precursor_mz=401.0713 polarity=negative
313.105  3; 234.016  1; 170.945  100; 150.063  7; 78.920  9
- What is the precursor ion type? [M+HCOO]-
- Determine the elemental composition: C15H21BrN2O3
- Product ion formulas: 170.945 C6H4BrO-, 78.920 Br-
- Canonical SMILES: O=C(NCC(O)COc1ccccc1Br)C1CCNCC1
- Can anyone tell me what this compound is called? N-[3-(2-bromophenoxy)-2-hydroxypropyl]piperidine-4-carboxamide
- Which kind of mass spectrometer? Bruker timsTOF Pro 2
- CE: 40 eV
- CCS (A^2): 187.4
